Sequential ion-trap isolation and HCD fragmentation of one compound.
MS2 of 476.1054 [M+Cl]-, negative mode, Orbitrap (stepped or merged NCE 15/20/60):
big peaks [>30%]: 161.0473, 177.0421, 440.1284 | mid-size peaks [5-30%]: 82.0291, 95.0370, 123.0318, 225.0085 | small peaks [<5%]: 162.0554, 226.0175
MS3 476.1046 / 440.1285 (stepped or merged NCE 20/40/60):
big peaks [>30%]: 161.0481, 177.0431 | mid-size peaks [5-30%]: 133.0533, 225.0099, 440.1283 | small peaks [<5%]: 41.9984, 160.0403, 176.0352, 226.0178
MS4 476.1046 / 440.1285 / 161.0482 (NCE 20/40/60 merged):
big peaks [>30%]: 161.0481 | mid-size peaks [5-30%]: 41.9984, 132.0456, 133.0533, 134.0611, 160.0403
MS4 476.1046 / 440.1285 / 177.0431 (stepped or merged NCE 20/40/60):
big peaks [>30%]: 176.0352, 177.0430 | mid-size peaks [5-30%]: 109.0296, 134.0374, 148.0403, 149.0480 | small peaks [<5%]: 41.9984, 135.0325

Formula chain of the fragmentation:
C22H23ClN3O5S-, minus ClH gives C22H22N3O5S-, minus C13H15N2O3S gives C9H7NO2-
{"formula": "C22H23N3O5S", "name": "7-{[2-(2,3-DIHYDRO-1H-INDOLE-1-CARBONYL)PYRROLIDIN-1-YL]SULFONYL}-6-METHYL-3,4-DIHYDRO-2H-1,4-BENZOXAZIN-3-ONE", "smiles": "Cc1cc2c(cc1S(=O)(=O)N1CCCC1C(=O)N1CCc3ccccc31)OCC(=O)N2"}
